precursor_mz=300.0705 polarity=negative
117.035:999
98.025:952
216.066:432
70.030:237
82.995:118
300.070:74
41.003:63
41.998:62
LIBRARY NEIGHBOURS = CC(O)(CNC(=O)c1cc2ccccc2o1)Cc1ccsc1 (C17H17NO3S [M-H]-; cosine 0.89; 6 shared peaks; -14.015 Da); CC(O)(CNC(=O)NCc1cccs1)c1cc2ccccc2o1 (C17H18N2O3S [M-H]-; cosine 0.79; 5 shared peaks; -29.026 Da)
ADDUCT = [M-H]-
CANDIDATE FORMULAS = C8H17ClFN5O2S (+0.7 ppm), C16H15NO3S (+1.7 ppm), C14H17F2NS2 (+2.4 ppm); 19 CHNOPSFCl formulas within 5 ppm
FORMULA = C16H15NO3S
PRECURSOR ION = C16H14NO3S-
GROUPS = amide, alcohol, benzene ring, furan, thiophene
SMILES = CC(O)(CNC(=O)c1cc2ccccc2o1)c1cccs1
INSTRUMENT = Orbitrap ID-X, MSn scans merged into one pseudo-MS2
COLLISION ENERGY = NCE 15/20/40/60 merged
